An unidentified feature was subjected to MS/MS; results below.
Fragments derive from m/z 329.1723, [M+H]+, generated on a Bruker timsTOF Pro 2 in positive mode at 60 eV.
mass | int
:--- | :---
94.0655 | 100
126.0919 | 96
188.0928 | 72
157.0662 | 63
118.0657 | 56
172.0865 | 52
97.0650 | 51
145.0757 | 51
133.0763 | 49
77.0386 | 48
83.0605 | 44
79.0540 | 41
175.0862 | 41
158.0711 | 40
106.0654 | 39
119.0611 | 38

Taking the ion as [M+H]+, the neutral mass is 329.1723 - 1.0073 = 328.1650 Da.
The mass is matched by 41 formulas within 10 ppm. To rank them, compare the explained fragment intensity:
C16H20N6O2 +0.8 ppm, 100%
C14H19F3N6 +8.2 ppm, 93%
C16H25FN2O2S +9.0 ppm, 89%
Taking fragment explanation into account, C16H20N6O2 ranks highest (+0.8 ppm; RDBE 10).
Annotated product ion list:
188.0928 C9H10N5+, loss of C7H11NO2
172.0865 C10H10N3+, loss of C6H11N3O2
126.0919 C7H12NO+, loss of C9H9N5O
118.0657 C8H8N+, loss of C8H13N5O2
94.0655 C6H8N+, loss of C10H13N5O2
Assigned: (3aR,7aR)-2-[6-(2-methyl-1H-imidazol-1-yl)pyrazin-2-yl]-octahydropyrano[3,4-c]pyrrole-7a-carboxamide / C16H20N6O2 / Cc1nccn1-c1cncc(N2CC3COCCC3(C(N)=O)C2)n1
